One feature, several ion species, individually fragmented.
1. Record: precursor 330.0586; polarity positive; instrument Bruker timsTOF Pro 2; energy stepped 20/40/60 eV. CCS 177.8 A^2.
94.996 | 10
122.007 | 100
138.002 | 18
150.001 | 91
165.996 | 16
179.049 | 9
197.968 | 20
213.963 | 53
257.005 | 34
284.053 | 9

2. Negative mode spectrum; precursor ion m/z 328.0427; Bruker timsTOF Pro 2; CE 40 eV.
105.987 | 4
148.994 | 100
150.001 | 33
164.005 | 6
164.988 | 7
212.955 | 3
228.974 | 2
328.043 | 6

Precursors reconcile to 329.0513 from 330.0586 as [M+H]+; 329.0500 from 328.0427 as [M-H]-.
Empirical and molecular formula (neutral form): C12H15N3O4S2. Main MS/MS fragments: from the [M+H]+ precursor, 257.005 C9H9N2O3S2+, 213.963 C7H4NO3S2+, 197.968 C7H4NO2S2+, 150.001 C7H4NOS+, 122.007 C6H4NS+. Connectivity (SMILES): CCNC(=O)C(C)NS(=O)(=O)c1ccc2[nH]c(=O)sc2c1.
